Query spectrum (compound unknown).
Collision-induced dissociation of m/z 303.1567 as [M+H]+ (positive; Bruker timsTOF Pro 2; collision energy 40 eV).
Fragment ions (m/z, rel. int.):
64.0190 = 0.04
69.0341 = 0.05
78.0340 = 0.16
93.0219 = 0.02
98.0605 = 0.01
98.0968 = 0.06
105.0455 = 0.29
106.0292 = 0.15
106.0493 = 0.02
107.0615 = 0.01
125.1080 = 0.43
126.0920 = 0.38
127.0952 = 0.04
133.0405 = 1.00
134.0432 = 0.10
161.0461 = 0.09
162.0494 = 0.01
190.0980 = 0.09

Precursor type [M+H]+; M(neutral) = 303.1567 - 1.0073 = 302.1494 Da.
Got 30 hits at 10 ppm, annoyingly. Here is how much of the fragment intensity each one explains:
C14H18N6O2 +1.0 ppm, 95%
C11H19FN6O3 -2.8 ppm, 92%
C9H19ClN10 +3.8 ppm, 81%
C14H23FN2O2S +9.9 ppm, 95%
Parsimony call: C14H18N6O2 (+1.0 ppm, RDBE 9) beats C14H23FN2O2S, which covers the fragments equally but needs more heteroatom kinds.
Product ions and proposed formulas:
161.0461 C7H5N4O+, loss of C7H14N2O
133.0405 C7H5N2O+, loss of C7H14N4O
126.0920 C7H12NO+, loss of C7H7N5O
125.1080 C7H13N2+, loss of C7H6N4O2
106.0292 C6H4NO+, loss of C8H15N5O
105.0455 C6H5N2+, loss of C8H14N4O2
78.0340 C5H4N+, loss of C9H15N5O2
Cleaved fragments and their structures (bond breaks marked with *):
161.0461 *C(=O)c1cnc2c(c1)nnn2C
126.0920 *C(C)CN1CCCC1=O
Matched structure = 3-methyl-N-[1-(2-oxopyrrolidin-1-yl)propan-2-yl]-3H-[1,2,3]triazolo[4,5-b]pyridine-6-carboxamide, C14H18N6O2, CC(CN1CCCC1=O)NC(=O)c1cnc2c(c1)nnn2C
